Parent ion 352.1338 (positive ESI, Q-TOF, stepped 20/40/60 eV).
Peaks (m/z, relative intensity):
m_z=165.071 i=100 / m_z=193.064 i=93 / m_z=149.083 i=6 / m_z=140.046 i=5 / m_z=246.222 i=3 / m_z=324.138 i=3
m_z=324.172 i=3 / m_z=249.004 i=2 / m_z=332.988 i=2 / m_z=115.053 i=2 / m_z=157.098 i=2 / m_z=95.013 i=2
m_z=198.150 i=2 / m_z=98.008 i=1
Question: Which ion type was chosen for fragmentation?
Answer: [M+H-NH3]+
Question: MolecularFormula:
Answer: C24H20N2O2
Question: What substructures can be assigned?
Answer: amide, benzene ring
Question: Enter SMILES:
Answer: C1c2ccccc2CN(C(=O)c2ccc3c(c2)-c2ccccc2C3)C1C(N)=O
